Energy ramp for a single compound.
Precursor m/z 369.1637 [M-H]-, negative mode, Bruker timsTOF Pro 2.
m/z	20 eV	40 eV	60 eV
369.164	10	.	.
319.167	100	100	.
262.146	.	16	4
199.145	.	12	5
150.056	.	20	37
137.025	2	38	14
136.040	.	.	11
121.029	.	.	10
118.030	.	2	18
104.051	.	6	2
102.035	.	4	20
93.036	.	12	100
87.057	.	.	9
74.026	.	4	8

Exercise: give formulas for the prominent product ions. 319.167 C17H23N2O4-; 199.145 C10H19N2O2-; 150.056 C8H8NO2-; 136.040 C7H6NO2-; 121.029 C7H5O2-; 118.030 C7H4NO-; 102.035 C7H4N-
Give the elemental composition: C18H24F2N2O4
Deduced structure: O=C(CNC(=O)c1ccccc1OC(F)F)NCC1(O)CCCCCC1
